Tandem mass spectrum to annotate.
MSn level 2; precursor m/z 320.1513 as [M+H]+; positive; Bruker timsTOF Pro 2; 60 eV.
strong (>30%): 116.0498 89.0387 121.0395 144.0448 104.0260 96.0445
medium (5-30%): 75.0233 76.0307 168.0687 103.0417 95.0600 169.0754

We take [M+H]+, so the intact neutral weighs 320.1513 - 1.0073 = 319.1440 Da.
Got 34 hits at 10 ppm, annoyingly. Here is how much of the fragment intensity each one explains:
C15H18FN5O2 -1.3 ppm, 100%
C18H17N5O +2.2 ppm, 100%
C16H22N3O2P -2.9 ppm, 100%
C17H22ClN3O -3.5 ppm, 100%
Candidate C18H17N5O preferred (+2.2 ppm, RDBE 13); candidates such as C15H18FN5O2 achieve the same coverage only with more heteroatom kinds.
So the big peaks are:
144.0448 C9H6NO+, loss of C9H12N4
121.0395 C6H5N2O+, loss of C12H13N3
116.0498 C8H6N+, loss of C10H12N4O
96.0445 C5H6NO+, loss of C13H12N4
89.0387 C7H5+, loss of C11H13N5O
Fragment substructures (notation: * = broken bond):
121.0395 *C(=O)N(*)c1cccnc1
96.0445 *C(=O)N(*)CC1CC1
Pretty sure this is C1(CN(C(=O)c2ccc(-n3ccnn3)cc2)c2cccnc2)CC1 - formula checks out as C18H17N5O.
